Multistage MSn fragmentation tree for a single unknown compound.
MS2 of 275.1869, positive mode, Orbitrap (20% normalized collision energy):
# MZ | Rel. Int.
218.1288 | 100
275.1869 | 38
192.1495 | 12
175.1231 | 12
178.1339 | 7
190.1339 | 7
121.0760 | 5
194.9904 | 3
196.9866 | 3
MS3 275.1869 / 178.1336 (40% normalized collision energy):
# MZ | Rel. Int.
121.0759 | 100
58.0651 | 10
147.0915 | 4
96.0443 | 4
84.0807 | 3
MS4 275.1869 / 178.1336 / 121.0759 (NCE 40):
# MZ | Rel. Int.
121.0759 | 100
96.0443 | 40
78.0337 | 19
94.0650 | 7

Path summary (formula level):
C15H23N4O+, minus C5H7NO gives C10H16N3+, minus C3H7N gives C7H9N2+
Question: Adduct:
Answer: [M+H]+
Question: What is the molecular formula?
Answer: C15H22N4O
Question: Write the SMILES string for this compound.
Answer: Cc1cccc(N2CCC(NC(=O)NC3CC3)CC2)n1
